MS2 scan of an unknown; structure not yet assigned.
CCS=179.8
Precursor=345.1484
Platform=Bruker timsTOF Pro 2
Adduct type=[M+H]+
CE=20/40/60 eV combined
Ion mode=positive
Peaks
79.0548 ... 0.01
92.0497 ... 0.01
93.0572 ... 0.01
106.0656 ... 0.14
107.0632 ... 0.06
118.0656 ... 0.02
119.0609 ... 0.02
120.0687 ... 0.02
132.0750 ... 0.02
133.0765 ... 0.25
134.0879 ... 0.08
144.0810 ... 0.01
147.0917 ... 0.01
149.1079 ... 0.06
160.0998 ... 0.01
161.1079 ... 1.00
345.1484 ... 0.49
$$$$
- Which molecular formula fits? C18H21ClN4O
- What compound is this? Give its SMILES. CC(=O)Nc1cc(NCc2ccc(N3CCCC3)nc2)ccc1Cl
